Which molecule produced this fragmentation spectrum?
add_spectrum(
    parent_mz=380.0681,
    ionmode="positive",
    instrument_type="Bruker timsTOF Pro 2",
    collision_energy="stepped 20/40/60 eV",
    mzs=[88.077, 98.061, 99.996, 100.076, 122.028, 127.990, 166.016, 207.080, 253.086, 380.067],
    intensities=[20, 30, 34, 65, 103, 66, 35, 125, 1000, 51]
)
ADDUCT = [M+H]+
NEUTRAL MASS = 379.0605
PRECURSOR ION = C13H19ClN3O6S+
DIAGNOSTIC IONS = 100.076 = methylene-morpholinium
FORMULA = C13H18ClN3O6S
GROUPS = carboxylic acid; amide; sulfonamide; morpholine; aryl chloride
SMILES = CS(=O)(=O)N(CC(=O)O)CC1CN(C(=O)c2cc(Cl)c[nH]2)CCO1
